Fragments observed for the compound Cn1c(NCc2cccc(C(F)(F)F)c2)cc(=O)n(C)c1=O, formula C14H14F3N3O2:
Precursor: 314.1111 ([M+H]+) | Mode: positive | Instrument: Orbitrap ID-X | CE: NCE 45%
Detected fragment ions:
30-100%:
111.0552 [C5H7N2O+] 168.0767 [C7H10N3O2+] 294.1049 [C14H14F2N3O2+]
5-30%:
143.0058 159.0415 [C8H6F3+] 197.0708 216.0695 217.0772 237.0834 254.0925 [C14H12N3O2+] 274.0988 [C14H13FN3O2+] 314.1111 [C14H15F3N3O2+]
0-5%:
127.0352 [C7H5F2+] 160.0556 189.0822 209.0885
